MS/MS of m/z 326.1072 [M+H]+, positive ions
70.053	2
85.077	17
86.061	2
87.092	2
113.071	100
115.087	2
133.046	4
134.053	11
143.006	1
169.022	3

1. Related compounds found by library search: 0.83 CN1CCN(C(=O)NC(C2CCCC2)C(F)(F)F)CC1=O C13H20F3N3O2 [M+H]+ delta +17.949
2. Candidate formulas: C17H21Cl2NO (-0.3 ppm), C15H17ClFN3O2 (+1.8 ppm), C15H19NO5S (+4.7 ppm), C21H12FN3 (-4.9 ppm), C8H19F4N5S2 (-5.8 ppm); 55 CHNOPSFCl formulas within 10 ppm
3. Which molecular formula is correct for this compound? C15H17ClFN3O2
4. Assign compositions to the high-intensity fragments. 134.053 C9H7F+, 133.046 C9H6F+, 113.071 C5H9N2O+, 85.077 C4H9N2+
5. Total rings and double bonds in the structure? 8
6. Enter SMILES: C1(NC(=O)N2CCN(C)C(=O)C2)CC1c1ccc(Cl)c(F)c1
7. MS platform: Bruker timsTOF Pro 2
8. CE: 40 eV
9. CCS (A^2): 183.2
